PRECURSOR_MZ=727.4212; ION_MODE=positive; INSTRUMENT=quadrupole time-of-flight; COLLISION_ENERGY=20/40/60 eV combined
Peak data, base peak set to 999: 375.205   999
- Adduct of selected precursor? [2M+Na]+
- Proposed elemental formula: C22H28N2O2
- formula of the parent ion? C44H56N4NaO4+
